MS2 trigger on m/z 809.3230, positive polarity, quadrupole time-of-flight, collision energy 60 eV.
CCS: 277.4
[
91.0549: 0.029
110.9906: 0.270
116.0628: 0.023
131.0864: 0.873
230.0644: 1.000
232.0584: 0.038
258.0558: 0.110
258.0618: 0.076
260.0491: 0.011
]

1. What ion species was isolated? [2M+H]+
2. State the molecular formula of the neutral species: C24H24N2O2S
3. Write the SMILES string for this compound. O=C(NC(Cc1ccccc1)C(=O)NC1CCCc2ccccc21)c1cccs1
